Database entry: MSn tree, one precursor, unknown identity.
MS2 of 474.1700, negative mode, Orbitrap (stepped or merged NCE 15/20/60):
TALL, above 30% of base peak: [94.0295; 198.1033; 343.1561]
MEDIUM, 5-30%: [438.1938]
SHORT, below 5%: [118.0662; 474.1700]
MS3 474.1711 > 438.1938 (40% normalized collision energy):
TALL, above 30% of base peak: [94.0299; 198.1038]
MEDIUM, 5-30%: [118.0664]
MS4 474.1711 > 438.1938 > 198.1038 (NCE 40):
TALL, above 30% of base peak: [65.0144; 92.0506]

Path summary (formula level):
C26H25ClN5O2- -(ClH)-> C26H24N5O2- -(C14H12N2O2)-> C12H12N3-
adduct	[M+Cl]-
formula	C26H25N5O2
smiles	O=C(Nc1cc(C2CC2)nn1-c1ccccc1)NC(Cn1ccccc1=O)c1ccccc1
name	3-(3-cyclopropyl-1-phenyl-1H-pyrazol-5-yl)-1-[2-(2-oxo-1,2-dihydropyridin-1-yl)-1-phenylethyl]urea
